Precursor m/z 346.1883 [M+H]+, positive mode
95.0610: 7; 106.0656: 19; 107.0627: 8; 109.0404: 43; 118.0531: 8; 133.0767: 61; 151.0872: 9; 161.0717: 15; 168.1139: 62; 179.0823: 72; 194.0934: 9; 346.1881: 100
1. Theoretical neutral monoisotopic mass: 345.1801
2. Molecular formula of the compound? C17H23N5O3
3. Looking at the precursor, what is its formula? C17H24N5O3+
4. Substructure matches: amide, morpholine, pyrazole
5. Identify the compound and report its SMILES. Cn1cc(C2CN(C(=O)c3c[nH]nc3C3CCOCC3)CCO2)cn1
6. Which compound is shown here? 2-(1-methyl-1H-pyrazol-4-yl)-4-[3-(oxan-4-yl)-1H-pyrazole-4-carbonyl]morpholine
7. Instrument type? Bruker timsTOF Pro 2
8. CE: 20/40/60 eV combined
9. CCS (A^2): 173.3
